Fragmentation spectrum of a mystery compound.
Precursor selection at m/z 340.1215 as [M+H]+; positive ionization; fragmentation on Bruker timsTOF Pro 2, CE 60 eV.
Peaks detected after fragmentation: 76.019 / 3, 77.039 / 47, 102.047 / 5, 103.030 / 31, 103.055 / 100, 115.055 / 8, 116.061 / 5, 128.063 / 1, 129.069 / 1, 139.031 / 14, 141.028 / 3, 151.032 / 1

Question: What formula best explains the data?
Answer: C19H18ClN3O
Question: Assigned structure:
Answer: N#Cc1ccc(C(=O)N(CCc2ccc(Cl)cc2)CC2CC2)nc1
